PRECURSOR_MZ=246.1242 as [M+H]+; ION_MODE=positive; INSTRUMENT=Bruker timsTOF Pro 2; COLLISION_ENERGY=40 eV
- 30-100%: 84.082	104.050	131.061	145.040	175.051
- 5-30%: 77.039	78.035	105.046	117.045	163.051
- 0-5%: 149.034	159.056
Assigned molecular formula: C13H15N3O2
Give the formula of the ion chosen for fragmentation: C13H16N3O2+
Inferred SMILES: O=C(O)c1cccn2cc(CN3CCCC3)nc12
